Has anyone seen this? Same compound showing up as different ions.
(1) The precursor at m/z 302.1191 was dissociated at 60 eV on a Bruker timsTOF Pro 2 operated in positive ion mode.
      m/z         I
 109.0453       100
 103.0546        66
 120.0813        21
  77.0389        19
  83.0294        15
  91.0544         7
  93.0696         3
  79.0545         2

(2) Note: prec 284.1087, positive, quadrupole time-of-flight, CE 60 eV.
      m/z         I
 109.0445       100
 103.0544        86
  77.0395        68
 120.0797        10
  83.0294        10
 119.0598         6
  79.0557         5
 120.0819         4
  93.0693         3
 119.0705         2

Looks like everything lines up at 301.1118 from 302.1191 as [M+H]+; 301.1120 from 284.1087 as [M+H-H2O]+ neutral.
- What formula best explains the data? C17H16FNO3
- Product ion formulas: from the [M+H-H2O]+ precursor, 120.0797 C8H10N+, 109.0445 C7H6F+, 103.0544 C8H7+
- Give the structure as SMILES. O=C(Cc1ccc(F)cc1)NCC(C(=O)O)c1ccccc1
- Molecule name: 3-[2-(4-fluorophenyl)acetamido]-2-phenylpropanoic acid
